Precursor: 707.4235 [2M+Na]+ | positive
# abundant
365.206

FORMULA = C18H26N6O
FRAGMENTS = 365.206 C18H26N6NaO+
INSTRUMENT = Bruker timsTOF Pro 2
COLLISION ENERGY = 20/40/60 eV combined
CCS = 272.9
